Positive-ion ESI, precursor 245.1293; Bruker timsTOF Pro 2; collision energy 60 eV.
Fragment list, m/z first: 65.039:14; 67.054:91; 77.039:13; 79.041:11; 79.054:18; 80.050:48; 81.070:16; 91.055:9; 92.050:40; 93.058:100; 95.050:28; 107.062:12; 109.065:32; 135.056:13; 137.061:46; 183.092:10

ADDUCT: [M+H]+
NEUTRAL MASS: 244.1212
FORMULA: C14H16N2O2
RDBE: 8
GROUPS: amide, pyridine, furan
SMILES: Cc1oc(C)c(C(=O)NCc2cccnc2)c1C
NAME: 2,4,5-trimethyl-N-[(pyridin-3-yl)methyl]furan-3-carboxamide
